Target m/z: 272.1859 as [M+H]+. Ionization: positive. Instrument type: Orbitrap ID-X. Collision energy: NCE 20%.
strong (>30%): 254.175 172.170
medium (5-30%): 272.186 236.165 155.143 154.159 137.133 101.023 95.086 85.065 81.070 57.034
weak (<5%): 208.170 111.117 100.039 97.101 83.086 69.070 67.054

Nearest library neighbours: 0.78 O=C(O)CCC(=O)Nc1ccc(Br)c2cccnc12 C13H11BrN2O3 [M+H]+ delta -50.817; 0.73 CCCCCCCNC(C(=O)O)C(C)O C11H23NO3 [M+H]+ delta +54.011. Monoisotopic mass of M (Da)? 271.1784. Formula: C14H25NO4. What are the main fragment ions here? 254.175 C14H24NO3+, 172.170 C10H22NO+, 137.133 C10H17+, 95.086 C7H11+, 81.070 C6H9+. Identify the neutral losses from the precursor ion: H2O (water) to 254.175. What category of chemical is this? Lipids and lipid-like molecules > Fatty Acyls > Fatty amides. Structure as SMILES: C(=O)(O)CCC(=O)NC(C)C(=O)CCCCCCC. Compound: 4-oxo-4-(3-oxodecan-2-ylamino)butanoic acid.
